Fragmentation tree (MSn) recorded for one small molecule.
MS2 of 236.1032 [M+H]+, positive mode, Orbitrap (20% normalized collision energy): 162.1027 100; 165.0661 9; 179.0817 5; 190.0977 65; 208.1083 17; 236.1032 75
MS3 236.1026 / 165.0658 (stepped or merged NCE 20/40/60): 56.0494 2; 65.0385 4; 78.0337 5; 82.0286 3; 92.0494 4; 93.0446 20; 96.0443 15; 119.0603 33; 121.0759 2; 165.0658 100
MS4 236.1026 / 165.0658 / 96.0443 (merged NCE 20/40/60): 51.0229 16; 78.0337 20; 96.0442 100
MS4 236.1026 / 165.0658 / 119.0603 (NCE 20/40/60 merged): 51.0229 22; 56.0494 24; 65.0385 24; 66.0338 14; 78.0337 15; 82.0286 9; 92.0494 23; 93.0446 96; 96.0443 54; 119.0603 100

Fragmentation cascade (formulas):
C11H14N3O3+, minus C3H5NO gives C8H9N2O2+, minus C3H3NO gives C5H6NO+
C11H14N3O3+, minus C3H5NO gives C8H9N2O2+, minus CH2O2 gives C7H7N2+
Q: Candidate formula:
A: C11H13N3O3
Q: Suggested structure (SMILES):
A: CN1CCN(c2cccc(C(=O)O)n2)CC1=O
